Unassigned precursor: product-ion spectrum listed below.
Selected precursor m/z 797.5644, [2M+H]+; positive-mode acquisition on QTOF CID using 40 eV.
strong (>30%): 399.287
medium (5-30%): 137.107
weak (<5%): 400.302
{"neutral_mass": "398.2794", "formula": "C22H34N6O", "rdbe": "9", "smiles": "Cc1c(C(=O)N2CCN(Cc3cnn(C(C)(C)C)c3)CC2)cnn1C1CCCC1"}
